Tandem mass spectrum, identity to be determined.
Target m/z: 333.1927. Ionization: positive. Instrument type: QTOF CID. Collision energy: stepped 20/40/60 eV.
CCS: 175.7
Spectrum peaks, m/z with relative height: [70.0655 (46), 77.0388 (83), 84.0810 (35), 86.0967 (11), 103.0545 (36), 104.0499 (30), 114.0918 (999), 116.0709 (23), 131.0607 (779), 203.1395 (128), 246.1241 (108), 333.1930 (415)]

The [M+H]+ assignment implies a neutral mass of 333.1927 - 1.0073 = 332.1854 Da.
Tolerance 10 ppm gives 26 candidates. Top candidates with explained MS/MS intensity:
C14H25FN4O4 -1.7 ppm, 58%
C17H24N4O3 +1.8 ppm, 100%
C11H25N8O2P +4.9 ppm, 60%
C10H21FN10O2 +6.4 ppm, 60%
C13H20N10O +9.8 ppm, 89%
C17H24N4O3 explains the most fragment signal, so it is taken as the formula (+1.8 ppm, 8 rings plus double bonds).
Peak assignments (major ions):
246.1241 C13H16N3O2+, loss of morpholine (C4H9NO)
203.1395 C9H19N2O3+, loss of C8H6N2
131.0607 C8H7N2+, loss of C9H18N2O3
114.0918 C6H12NO+, loss of C11H13N3O2
77.0388 C6H5+, loss of C11H20N4O3; phenyl
The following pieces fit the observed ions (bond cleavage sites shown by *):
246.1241 *CCN(CC(=O)OC)Cc1ccc2cn[nH]c2c1
203.1395 *N(CCN1CCOCC1)CC(=O)OC
131.0607 *Cc1ccc2cn[nH]c2c1
114.0918 *CCN1CCOCC1
Formula C17H24N4O3 - structure COC(=O)CN(CCN1CCOCC1)Cc1ccc2cn[nH]c2c1.
